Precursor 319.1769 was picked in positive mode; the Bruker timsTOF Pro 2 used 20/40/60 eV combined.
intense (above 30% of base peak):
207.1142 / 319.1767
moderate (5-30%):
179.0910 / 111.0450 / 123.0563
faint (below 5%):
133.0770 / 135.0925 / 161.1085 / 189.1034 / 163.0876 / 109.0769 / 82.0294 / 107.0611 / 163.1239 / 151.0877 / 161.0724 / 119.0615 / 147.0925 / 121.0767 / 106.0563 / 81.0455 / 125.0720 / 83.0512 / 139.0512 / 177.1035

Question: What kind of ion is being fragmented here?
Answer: [M+H]+
Question: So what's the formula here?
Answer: C16H22N4O3
Question: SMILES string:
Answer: CN(Cc1ccon1)C(=O)C1CCCOC1c1nccn1CC
